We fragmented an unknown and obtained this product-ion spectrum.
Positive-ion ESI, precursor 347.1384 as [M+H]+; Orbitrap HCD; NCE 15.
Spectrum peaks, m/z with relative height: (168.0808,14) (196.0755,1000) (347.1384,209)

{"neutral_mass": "346.1317", "precursor_ion": "C21H19N2O3+", "fragments": "196.0755 C13H10NO+", "formula": "C21H18N2O3", "rdbe": "14", "groups": "amide; carbamate; benzene ring", "smiles": "CC(=O)Nc1cccc(OC(=O)N(c2ccccc2)c2ccccc2)c1"}
